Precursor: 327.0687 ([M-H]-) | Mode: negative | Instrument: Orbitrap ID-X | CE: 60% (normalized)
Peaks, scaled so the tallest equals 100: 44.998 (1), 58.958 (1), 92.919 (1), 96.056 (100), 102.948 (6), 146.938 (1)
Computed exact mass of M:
328.0761
Provide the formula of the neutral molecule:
C13H17ClN4O2S
Label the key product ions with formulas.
96.056 C4H6N3-
Structural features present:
sulfonamide; benzene ring; aryl chloride
Canonical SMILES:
Cc1nc(C)n(C(C)CNS(=O)(=O)c2ccc(Cl)cc2)n1
Exam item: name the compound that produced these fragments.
4-Chloro-N-[2-(3,5-dimethyl-[1,2,4]triazol-1-yl)-propyl]-benzenesulfonamide
